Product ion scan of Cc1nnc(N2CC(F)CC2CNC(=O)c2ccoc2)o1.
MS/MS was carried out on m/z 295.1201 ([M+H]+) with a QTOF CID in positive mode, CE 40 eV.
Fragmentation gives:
95.013 100
83.025 9
183.105 7 C8H12FN4+
235.100 5 C11H12FN4O+
163.099 5
108.045 5
102.072 4 C5H9FN+
184.090 4
156.094 3 C7H11FN3+
151.051 3 C7H7N2O2+
80.050 3
144.070 3 C6H9FN2O+
